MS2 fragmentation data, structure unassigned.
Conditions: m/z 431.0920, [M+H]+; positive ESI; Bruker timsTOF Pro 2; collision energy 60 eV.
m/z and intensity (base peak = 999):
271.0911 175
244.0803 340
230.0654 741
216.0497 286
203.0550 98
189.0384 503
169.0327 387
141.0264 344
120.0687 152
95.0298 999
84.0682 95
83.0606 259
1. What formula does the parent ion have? C16H15F4N6O2S+
2. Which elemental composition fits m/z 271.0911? C10H10F3N6+
3. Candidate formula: C16H14F4N6O2S
4. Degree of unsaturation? 11
5. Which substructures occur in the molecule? sulfonamide, benzene ring, piperazine, trifluoromethyl, aryl fluoride
6. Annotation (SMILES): O=S(=O)(c1cccc(F)c1)N1CCN(c2ccc3nnc(C(F)(F)F)n3n2)CC1
